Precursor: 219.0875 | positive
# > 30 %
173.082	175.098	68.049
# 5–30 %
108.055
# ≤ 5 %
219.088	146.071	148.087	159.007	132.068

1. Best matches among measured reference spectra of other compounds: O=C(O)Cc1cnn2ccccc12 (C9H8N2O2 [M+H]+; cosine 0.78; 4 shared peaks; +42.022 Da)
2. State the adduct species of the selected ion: [M+H]+
3. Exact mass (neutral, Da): 218.0804
4. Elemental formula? C10H10N4O2
5. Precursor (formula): C10H11N4O2+
6. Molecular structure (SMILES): OC(=O)c1nc(-c2ccn(C)n2)ncc1C
7. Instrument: Orbitrap ID-X
8. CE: 30% (normalized)
